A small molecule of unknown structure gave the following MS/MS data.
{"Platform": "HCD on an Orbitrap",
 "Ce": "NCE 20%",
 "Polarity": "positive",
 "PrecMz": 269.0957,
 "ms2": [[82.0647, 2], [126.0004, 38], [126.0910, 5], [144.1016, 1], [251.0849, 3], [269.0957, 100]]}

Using [M+H]+, the arithmetic 269.0957 - 1.0073 gives 268.0884 Da for M.
Mass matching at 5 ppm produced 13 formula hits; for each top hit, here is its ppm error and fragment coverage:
C10H10F2N6O 0.0 ppm, 10%
C12H16N2O3S +1.0 ppm, 100%
C9H17FN2O4S -3.3 ppm, 22%
C7H17ClN6OS +4.2 ppm, 19%
C7H11F3N6O2 -4.2 ppm, 13%
The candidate C12H16N2O3S wins on explained fragment intensity; error +1.0 ppm, RDBE 6.
Explained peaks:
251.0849 C12H15N2O2S+, loss of water (H2O)
126.0910 C7H12NO+, loss of C5H5NO2S
126.0004 C5H4NOS+, loss of C7H13NO2
Rough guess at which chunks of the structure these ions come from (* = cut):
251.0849 *C(=O)CC1CCN(C(=O)c2scnc2C)CC1
126.0004 *C(=O)c1scnc1C
The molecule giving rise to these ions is Cc1ncsc1C(=O)N1CCC(CC(=O)O)CC1 (C12H16N2O3S).
